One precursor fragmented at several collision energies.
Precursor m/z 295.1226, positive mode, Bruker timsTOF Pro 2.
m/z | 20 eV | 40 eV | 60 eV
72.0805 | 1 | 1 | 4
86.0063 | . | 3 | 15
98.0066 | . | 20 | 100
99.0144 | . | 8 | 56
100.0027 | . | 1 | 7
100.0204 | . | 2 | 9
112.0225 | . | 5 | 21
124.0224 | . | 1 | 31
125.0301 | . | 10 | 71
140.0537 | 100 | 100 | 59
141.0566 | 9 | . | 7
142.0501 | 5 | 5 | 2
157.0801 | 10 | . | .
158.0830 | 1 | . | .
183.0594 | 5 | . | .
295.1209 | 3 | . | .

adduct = [M+H]+
formula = C13H18N4O2S
smiles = c1(C)onc(C)c1NC(=O)NC(C)(CC)c1nccs1
